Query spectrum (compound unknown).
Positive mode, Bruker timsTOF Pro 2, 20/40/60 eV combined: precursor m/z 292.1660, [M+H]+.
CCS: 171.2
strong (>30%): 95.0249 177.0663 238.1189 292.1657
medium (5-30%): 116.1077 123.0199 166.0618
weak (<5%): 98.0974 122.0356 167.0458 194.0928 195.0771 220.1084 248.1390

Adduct [M+H]+ -> M = 292.1660 - 1.0073 = 291.1587 Da
10 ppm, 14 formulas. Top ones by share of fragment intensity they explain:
C8H21N9OS -0.9 ppm, 86%
C15H21N3O3 +1.5 ppm, 100%
C10H22ClN7O +4.4 ppm, 86%
The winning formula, C15H21N3O3, shows a +1.5 ppm deviation and RDBE 7.
The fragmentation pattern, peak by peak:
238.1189 C11H16N3O3+, loss of C4H6
177.0663 C9H9N2O2+, loss of C6H13NO
166.0618 C7H8N3O2+, loss of C8H14O
123.0199 C5H3N2O2+, loss of C10H19NO
116.1077 C6H14NO+, loss of C9H8N2O2
95.0249 C4H3N2O+, loss of C11H19NO2
Bond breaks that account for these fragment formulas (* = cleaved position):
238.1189 *Oc1cnc(C(=O)N2CCOCC(C)C2)cn1
177.0663 *C(=O)c1cnc(OCC2CC2)cn1
123.0199 *Oc1cnc(C(*)=O)cn1
116.1077 *N1CCOCC(C)C1
Formula C15H21N3O3 - structure CC1COCCN(C(=O)c2cnc(OCC3CC3)cn2)C1.
